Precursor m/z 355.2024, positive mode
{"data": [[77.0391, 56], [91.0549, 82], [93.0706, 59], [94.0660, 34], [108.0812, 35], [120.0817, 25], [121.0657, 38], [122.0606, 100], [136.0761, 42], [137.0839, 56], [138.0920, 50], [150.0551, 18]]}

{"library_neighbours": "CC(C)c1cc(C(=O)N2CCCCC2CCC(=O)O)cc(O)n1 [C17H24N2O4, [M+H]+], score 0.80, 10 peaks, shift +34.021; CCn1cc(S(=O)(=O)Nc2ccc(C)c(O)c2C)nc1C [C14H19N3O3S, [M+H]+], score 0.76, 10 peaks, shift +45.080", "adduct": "[M+H]+", "candidate_formulas": "C18H27FN2O4 (-1.0 ppm), C21H26N2O3 (+2.2 ppm), C11H24F2N8O3 (+3.3 ppm); 44 CHNOPSFCl formulas within 10 ppm", "formula": "C21H26N2O3", "precursor_ion": "C21H27N2O3+", "smiles": "COc1cccc(C2CCN(C(=O)c3cc(O)nc(C(C)C)c3)CC2)c1", "instrument": "Bruker timsTOF Pro 2", "collision_energy": "60 eV", "ccs": "188.4"}
